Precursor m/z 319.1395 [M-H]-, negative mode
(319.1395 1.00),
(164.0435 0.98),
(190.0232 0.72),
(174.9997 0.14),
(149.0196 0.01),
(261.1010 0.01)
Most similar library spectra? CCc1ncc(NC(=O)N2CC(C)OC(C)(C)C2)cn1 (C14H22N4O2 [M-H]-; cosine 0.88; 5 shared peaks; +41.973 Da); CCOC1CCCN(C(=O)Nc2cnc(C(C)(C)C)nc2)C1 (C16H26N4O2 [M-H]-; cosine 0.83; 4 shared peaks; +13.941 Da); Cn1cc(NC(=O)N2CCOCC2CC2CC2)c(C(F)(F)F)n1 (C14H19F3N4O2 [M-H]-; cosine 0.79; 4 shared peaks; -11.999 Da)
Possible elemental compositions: C9H21N8O3P (-2.0 ppm), C13H19F3N4O2 (+2.4 ppm), C8H17F5N8 (-8.9 ppm); 33 CHNOPSFCl formulas within 10 ppm
Suggest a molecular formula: C13H19F3N4O2
Assign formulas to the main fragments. 190.0232 C6H3F3N3O-, 164.0435 C5H5F3N3-
Substructures: alcohol; urea; pyrazole; trifluoromethyl
Molecular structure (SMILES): N(C(=O)N(CC(C)(C)O)C1CC1)c1cn(C)nc1C(F)(F)F
Instrument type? Bruker timsTOF Pro 2
Which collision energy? 20 eV
Collision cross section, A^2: 171.2
